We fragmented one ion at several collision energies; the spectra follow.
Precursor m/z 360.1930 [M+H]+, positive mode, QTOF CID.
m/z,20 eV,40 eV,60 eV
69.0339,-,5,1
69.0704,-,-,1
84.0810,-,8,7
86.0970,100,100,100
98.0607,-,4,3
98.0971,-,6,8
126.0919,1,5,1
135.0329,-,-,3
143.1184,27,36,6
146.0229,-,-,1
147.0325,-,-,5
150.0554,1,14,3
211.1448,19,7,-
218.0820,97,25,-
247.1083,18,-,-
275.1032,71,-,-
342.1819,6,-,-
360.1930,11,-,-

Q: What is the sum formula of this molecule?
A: C19H25N3O4
Q: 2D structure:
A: COc1cc(C#N)ccc1OCCCC(=O)NCC(=O)N1CCCCC1
